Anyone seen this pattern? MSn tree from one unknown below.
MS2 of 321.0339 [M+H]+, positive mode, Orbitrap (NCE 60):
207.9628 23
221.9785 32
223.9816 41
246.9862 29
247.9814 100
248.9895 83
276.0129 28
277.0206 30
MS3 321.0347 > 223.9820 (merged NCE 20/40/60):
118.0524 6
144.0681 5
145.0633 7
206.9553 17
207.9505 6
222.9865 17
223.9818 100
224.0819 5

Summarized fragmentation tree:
C13H14BrN4O+ -(C5H7NO)-> C8H7BrN3+
1. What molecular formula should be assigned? C13H13BrN4O
2. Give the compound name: 1-(6-bromoquinazolin-4-yl)pyrrolidine-2-carboxamide
3. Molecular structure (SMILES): c12ccc(Br)cc1c(N1CCCC1C(N)=O)ncn2
